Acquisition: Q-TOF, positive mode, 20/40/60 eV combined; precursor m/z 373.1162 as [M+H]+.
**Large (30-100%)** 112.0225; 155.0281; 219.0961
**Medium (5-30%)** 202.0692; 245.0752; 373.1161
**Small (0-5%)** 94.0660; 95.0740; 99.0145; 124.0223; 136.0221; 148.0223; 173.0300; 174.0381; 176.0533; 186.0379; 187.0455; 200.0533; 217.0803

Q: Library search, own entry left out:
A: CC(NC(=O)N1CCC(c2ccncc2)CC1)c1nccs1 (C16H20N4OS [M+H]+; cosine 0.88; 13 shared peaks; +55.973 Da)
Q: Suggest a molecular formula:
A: C18H20N4OS2
Q: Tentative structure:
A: O=C(NCCc1nccs1)N1CCC(c2nc3ccccc3s2)CC1
